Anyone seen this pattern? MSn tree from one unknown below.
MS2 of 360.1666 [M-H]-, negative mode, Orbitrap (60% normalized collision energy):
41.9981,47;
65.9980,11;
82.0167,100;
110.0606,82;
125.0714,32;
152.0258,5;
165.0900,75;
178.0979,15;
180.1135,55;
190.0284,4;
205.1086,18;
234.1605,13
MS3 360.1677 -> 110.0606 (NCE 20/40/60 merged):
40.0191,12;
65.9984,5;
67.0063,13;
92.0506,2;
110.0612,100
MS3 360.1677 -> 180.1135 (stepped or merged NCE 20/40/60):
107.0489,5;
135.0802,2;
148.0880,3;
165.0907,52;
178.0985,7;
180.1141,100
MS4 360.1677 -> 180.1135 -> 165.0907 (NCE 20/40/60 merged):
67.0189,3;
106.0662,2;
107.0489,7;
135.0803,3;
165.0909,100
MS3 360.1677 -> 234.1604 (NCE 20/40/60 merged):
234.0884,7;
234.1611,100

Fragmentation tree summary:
C17H22N5O4- -(C11H14N4O3)-> C6H8NO-
C17H22N5O4- -(C8H8N2O3)-> C9H14N3O- -(CH3)-> C8H11N3O-
formula: C17H23N5O4
smiles: CC(C)c1cc(NC(=O)C(=O)Nc2cc(C3CCCOC3)nn2C)no1
